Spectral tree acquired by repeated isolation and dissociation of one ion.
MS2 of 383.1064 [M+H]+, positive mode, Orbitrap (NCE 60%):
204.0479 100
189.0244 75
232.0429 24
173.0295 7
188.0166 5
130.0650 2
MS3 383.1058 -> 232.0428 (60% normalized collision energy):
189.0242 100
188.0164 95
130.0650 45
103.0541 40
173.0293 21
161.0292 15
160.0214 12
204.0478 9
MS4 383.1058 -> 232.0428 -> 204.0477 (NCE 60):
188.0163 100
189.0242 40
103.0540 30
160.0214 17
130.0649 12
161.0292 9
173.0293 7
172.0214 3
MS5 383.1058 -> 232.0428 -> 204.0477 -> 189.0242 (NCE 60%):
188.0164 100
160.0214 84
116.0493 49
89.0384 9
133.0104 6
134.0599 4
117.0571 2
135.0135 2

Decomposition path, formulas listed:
C20H19N2O4S+ -(C8H9NO2)-> C12H10NO2S+ -(CO)-> C11H10NOS+ -(CH3)-> C10H7NOS+
Based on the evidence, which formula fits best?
C20H18N2O4S
Candidate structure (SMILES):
COc1cccc2c(SCC(=O)Nc3ccc4c(c3)OCCO4)nccc12
